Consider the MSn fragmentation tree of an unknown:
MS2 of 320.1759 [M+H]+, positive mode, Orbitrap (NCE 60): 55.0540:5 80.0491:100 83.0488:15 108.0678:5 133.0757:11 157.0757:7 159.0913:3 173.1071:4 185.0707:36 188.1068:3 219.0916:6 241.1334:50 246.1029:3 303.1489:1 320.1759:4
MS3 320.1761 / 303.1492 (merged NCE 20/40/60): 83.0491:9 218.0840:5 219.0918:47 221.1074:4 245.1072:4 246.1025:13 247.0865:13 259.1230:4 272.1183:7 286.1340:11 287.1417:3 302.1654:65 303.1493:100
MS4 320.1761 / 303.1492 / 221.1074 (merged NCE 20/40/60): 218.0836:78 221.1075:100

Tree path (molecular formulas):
C20H22N3O+, minus H3N gives C20H19N2O+, minus C5H6O gives C15H13N2+
Question: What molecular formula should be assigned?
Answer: C20H21N3O
Question: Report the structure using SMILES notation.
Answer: CC1(C)CC(=O)C2=C(C1)Nc1ccccc1NC2c1ccccn1
